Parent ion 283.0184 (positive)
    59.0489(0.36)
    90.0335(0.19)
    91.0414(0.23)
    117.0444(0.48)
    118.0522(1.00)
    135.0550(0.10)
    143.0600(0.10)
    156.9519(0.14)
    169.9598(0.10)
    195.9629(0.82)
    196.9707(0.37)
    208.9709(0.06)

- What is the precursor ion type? [M+H]+
- Provide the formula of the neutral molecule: C10H11BrN4O
- Any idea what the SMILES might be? COCCn1cc(-c2cncc(Br)c2)nn1
- Instrument: Orbitrap ID-X
- Energy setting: NCE 60
